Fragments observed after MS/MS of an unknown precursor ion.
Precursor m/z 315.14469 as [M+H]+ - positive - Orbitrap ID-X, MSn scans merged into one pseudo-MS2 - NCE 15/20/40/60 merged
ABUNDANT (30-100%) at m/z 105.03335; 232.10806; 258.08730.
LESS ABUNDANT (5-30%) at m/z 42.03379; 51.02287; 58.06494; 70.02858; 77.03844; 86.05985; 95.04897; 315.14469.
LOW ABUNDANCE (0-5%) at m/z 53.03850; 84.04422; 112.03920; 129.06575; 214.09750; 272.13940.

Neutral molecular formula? C16H18N4O3. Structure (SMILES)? c1(-c2nc(C3CN(C(=O)NC4CC4)CCO3)no2)ccccc1.
